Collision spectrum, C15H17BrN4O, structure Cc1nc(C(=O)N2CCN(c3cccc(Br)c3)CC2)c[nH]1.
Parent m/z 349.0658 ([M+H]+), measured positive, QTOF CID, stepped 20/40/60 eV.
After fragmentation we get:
**large, 30-100%** 109.0400 [C5H5N2O+], 349.0658 [C15H18BrN4O+], 241.0332 [C10H14BrN2+]
**medium, 5-30%** 152.0827 [C7H10N3O+], 197.9907 [C8H9BrN+], 119.0729 [C8H9N+], 81.0454 [C4H5N2+]
CCS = 174.8
